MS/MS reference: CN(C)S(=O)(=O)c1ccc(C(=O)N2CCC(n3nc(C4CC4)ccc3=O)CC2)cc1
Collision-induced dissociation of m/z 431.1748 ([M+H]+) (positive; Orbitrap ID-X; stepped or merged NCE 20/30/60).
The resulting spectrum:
84.0806[0.03] C5H10N+
92.0160[0.10] C2H6NOS+
105.0331[0.03] C7H5O+
108.0110[0.03] C2H6NO2S+
120.0804[0.04] C8H10N+
137.0708[0.34] C7H9N2O+
148.0754[1.00] C9H10NO+
202.1339[0.15] C12H16N3+
212.0377[0.87] C9H10NO3S+
295.1115[0.39] C14H19N2O3S+
348.1013[0.06] C16H18N3O4S+
431.1744[0.71] C21H27N4O4S+
